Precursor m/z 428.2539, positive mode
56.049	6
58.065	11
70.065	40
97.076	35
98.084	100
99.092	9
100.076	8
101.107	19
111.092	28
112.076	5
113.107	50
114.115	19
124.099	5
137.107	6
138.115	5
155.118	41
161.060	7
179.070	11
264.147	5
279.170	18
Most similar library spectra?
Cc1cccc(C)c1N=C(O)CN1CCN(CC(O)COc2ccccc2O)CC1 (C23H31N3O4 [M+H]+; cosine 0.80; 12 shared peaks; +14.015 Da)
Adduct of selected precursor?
[M+H]+
MONOISOTOPIC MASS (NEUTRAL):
427.2471
Formula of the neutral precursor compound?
C24H33N3O4
Structural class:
Anisoles
Common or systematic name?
ranolazine
Structure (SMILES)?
COc1ccccc1OCC(O)CN1CCN(CC(=O)Nc2c(C)cccc2C)CC1
Instrument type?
Orbitrap ID-X
Collision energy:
NCE 45
